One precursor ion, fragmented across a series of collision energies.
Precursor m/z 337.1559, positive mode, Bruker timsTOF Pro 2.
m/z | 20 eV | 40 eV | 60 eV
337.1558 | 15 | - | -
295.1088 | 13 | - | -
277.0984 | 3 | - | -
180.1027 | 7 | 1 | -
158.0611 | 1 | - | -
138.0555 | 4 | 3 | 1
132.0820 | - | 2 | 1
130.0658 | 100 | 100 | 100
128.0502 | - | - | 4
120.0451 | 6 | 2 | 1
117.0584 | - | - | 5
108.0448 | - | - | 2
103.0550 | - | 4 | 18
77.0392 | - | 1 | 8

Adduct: [M+H]+
Fragments: 295.1088 C17H15N2O3+, 130.0658 C9H8N+, 103.0550 C8H7+
Formula: C20H20N2O3
Smiles: CCCOC(=O)c1ccc(NC(=O)Cc2c[nH]c3ccccc23)cc1
